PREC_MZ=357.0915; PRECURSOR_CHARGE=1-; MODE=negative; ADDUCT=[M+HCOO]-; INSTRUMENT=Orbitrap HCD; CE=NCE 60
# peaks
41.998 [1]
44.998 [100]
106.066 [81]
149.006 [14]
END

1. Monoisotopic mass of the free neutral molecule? 312.0932
2. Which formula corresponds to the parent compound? C17H16N2O2S
3. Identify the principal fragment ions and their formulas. 106.066 C7H8N-
4. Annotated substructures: urea, benzene ring, furan, thiophene
5. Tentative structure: c1occc1-c1csc(CNC(=O)Nc2ccccc2C)c1
